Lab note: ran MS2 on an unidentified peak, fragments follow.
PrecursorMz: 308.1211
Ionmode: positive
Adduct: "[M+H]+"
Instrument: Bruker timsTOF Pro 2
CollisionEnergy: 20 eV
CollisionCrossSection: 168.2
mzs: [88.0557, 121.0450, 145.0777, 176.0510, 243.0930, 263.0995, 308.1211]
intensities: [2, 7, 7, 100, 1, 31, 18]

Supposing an [M+H]+ ion, M works out to 308.1211 - 1.0073 = 307.1138 Da.
Q: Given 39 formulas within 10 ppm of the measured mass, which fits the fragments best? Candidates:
C15H15F2N3O2 +1.9 ppm, 100%
C18H14FN3O +5.6 ppm, 100%
C8H12F3N9O +6.9 ppm, 100%
While C15H15F2N3O2 and C18H14FN3O explain an equal share of the peaks, the assignment goes to C15H15F2N3O2 (+1.9 ppm, RDBE 9).
Given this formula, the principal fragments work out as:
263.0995 C14H13F2N2O+, loss of formamide (or NH3 + CO) (CH3NO)
176.0510 C10H7FNO+, loss of C5H9FN2O
145.0777 C6H10FN2O+, loss of C9H6FNO
Putative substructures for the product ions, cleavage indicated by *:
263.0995 *C1CC(F)CN1Cc1ncc(-c2ccccc2F)o1
176.0510 *Cc1ncc(-c2ccccc2F)o1
145.0777 *CN1CC(F)CC1C(N)=O
It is (2S,4R)-4-fluoro-1-{[5-(2-fluorophenyl)-1,3-oxazol-2-yl]methyl}pyrrolidine-2-carboxamide, C15H15F2N3O2; SMILES string NC(=O)C1CC(F)CN1Cc1ncc(-c2ccccc2F)o1.
